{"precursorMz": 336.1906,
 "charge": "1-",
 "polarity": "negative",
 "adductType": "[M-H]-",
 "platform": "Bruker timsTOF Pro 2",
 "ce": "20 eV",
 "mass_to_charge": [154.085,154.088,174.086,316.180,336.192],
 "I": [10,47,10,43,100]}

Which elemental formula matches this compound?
C15H26F3N3O2
Which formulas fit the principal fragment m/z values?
154.088 C8H12NO2-; 154.085 C6H11F3N-
Structure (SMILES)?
O=C(NC1CCCC1CCO)N1CCCN(CC(F)(F)F)CC1
